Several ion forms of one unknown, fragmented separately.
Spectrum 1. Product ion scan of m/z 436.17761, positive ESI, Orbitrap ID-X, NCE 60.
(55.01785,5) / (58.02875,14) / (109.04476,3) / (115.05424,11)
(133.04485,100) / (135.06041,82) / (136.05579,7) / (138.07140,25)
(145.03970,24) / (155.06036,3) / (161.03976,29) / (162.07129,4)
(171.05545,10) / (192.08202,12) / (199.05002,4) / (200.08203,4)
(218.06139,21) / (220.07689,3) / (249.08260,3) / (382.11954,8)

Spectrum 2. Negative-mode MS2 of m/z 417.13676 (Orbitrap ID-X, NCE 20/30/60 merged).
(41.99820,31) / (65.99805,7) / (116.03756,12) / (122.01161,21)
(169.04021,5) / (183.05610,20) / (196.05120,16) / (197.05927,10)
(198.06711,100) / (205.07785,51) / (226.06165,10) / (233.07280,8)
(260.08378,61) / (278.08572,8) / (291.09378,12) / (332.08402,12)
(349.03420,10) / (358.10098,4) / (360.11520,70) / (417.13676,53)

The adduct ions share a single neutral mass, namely 418.1438 from 436.17761 as [M+NH4]+, 418.1440 from 417.13676 as [M-H]-.
Formula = C23H19FN4O3
Fragments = from the [M+NH4]+ precursor, 161.03976 C10H6FO+, 145.03970 C8H5N2O+, 138.07140 C8H9FN+, 135.06041 C9H8F+, 133.04485 C9H6F+
Smiles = C#CCNC(=O)c1cccc(-c2noc(C3CC(=O)N(C)C3c3ccc(F)cc3)n2)c1
